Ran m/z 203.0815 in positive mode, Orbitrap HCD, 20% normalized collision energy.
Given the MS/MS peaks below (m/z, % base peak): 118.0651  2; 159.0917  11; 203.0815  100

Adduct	[M+H]+
Formula	C11H10N2O2
Smiles	Cc1ccn(-c2ccc(C(=O)O)cc2)n1
